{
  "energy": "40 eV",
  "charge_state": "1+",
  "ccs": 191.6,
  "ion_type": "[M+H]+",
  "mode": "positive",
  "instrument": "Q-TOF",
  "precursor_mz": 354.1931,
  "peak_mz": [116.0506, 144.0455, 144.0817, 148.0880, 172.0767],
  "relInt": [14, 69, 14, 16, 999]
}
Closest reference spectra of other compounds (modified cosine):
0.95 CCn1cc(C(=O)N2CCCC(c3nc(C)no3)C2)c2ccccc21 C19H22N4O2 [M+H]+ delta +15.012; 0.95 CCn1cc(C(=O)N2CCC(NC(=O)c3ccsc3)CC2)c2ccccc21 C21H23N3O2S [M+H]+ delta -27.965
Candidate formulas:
C11H25ClFN9O (+1.0 ppm), C19H23N5O2 (+1.8 ppm), C15H28FNO7 (+2.4 ppm), C14H24ClN9 (+4.3 ppm), C14H29FN3O4P (-6.1 ppm); 35 CHNOPSFCl formulas within 10 ppm
Write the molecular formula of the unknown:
C19H23N5O2
What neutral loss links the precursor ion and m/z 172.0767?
C8H14N4O
What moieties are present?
amide; alcohol; benzene ring; indole
Suggested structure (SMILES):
CCn1cc(C(=O)NCC2CC(c3nnc[nH]3)CC2O)c2ccccc21
